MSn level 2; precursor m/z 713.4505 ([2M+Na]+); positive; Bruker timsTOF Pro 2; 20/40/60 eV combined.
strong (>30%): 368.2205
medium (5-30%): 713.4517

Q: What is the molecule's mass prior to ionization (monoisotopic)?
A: 345.2304
Q: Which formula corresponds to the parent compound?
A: C21H31NO3
Q: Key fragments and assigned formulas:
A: 368.2205 C21H31NNaO3+
